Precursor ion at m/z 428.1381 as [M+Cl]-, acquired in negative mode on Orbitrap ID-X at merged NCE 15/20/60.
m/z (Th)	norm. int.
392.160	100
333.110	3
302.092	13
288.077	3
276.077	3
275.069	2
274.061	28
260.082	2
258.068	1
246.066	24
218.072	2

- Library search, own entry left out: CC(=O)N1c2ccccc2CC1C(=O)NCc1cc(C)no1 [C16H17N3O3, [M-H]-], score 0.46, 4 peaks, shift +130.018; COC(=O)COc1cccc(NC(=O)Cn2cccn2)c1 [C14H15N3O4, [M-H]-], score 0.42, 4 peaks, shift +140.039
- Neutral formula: C22H23N3O4
- What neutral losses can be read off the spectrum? ClH (hydrogen chloride) to 392.160
- What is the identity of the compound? Erlotinib
- Deduced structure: C#Cc1cccc(Nc2ncnc3cc(OCCOC)c(OCCOC)cc23)c1
